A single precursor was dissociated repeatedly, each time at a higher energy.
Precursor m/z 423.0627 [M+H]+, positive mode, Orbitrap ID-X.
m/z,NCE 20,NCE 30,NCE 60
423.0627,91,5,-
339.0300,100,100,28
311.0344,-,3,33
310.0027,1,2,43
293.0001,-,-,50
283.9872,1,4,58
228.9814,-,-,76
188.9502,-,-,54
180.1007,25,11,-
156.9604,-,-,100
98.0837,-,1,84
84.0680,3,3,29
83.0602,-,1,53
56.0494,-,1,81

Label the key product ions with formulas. 339.0300 C15H13Cl2N2O3+; 311.0344 C14H13Cl2N2O2+; 310.0027 C14H10Cl2NO3+; 283.9872 C12H8Cl2NO3+; 98.0837 C5H10N2+; 84.0680 C4H8N2+; 83.0602 C4H7N2+; 56.0494 C3H6N+. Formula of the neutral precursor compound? C18H16Cl2N4O4. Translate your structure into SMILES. Cc1nonc1CN1CCN(C(=O)c2cc(=O)c3cc(Cl)cc(Cl)c3o2)CC1.
